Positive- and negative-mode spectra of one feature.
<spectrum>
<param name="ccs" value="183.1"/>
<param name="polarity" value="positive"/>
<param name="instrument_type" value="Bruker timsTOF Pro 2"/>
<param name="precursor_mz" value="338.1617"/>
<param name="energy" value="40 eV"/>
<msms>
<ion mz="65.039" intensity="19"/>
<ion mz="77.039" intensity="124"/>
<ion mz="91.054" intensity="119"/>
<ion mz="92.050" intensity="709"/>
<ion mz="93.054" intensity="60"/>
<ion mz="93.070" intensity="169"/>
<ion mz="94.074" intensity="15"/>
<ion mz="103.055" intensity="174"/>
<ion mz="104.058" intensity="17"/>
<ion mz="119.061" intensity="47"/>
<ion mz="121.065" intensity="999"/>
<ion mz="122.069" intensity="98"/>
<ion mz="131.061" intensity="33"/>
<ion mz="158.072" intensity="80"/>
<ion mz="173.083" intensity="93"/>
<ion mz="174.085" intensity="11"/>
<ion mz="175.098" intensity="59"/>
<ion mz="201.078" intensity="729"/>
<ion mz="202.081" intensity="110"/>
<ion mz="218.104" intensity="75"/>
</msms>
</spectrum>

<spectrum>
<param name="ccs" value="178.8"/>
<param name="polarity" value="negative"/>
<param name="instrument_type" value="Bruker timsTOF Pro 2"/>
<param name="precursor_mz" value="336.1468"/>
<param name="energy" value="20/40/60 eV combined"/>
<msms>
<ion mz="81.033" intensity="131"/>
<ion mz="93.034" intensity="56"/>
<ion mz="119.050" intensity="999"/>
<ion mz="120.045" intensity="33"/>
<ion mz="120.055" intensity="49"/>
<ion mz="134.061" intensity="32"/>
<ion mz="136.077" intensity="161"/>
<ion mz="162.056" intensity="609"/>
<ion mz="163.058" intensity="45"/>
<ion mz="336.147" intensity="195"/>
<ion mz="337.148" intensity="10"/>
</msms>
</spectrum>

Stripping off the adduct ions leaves 337.1544 from 338.1617 as [M+H]+, 337.1541 from 336.1468 as [M-H]-.
1. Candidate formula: C18H19N5O2
2. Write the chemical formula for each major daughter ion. from the [M-H]- precursor, 162.056 C9H8NO2-; 136.077 C8H10NO-; 120.045 C7H6NO-; 119.050 C8H7O-; 93.034 C6H5O-
3. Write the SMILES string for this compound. CC(NC(=O)Nc1cnn(Cc2ccccn2)c1)c1cccc(O)c1
4. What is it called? 1-[1-(3-hydroxyphenyl)ethyl]-3-{1-[(pyridin-2-yl)methyl]-1H-pyrazol-4-yl}urea
